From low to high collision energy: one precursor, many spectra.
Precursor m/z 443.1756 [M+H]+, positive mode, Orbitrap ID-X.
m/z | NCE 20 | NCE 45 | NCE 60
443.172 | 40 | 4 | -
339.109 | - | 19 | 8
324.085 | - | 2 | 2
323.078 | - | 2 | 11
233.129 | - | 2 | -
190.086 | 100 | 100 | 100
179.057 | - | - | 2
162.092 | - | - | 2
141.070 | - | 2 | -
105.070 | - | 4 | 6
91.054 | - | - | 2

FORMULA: C22H26N4O4S
SMILES: c12ccccc1N(C1CC1)S(=O)(=O)N2CCNC(=O)c1ccc(N2CCOCC2)cc1
NAME: N-[2-(3-cyclopropyl-2,2-dioxo-1,3-dihydro-2lambda6,1,3-benzothiadiazol-1-yl)ethyl]-4-(morpholin-4-yl)benzamide
